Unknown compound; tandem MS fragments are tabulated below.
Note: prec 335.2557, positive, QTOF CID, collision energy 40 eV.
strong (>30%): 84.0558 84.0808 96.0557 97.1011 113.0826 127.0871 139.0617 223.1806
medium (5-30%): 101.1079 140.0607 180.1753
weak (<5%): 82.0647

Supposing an [M+H]+ ion, M works out to 335.2557 - 1.0073 = 334.2484 Da.
13 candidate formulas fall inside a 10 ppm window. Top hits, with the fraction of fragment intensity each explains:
C17H30N6O +0.9 ppm, 99%
C14H31FN6O2 -2.5 ppm, 62%
C15H35N4O2P -4.0 ppm, 62%
C14H34N6OS -9.1 ppm, 63%
Formula C17H30N6O matches the most product ion signal (+0.9 ppm, 6 rings plus double bonds).
The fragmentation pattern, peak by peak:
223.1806 C13H23N2O+, loss of C4H8N4
180.1753 C12H22N+, loss of C5H9N5O
139.0617 C5H7N4O+, loss of C12H24N2
127.0871 C6H11N2O+, loss of C11H20N4
113.0826 C4H9N4+, loss of C13H22N2O
97.1011 C7H13+, loss of C10H18N6O
96.0557 C4H6N3+, loss of C13H25N3O
84.0808 C5H10N+, loss of C12H21N5O; tetrahydropyridinium (piperidine type)
84.0558 C3H6N3+, loss of C14H25N3O
Q: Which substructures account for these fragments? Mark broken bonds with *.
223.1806 *C(=O)NC1CCN(C2CCC(C)CC2)CC1
180.1753 *C1CCN(C2CCC(C)CC2)CC1
139.0617 *C(=O)NCc1ncnn1C
127.0871 *C(=O)NC1CCN(*)CC1
Final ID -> C(NC(=O)NC1CCN(C2CCC(C)CC2)CC1)c1ncnn1C | C17H30N6O
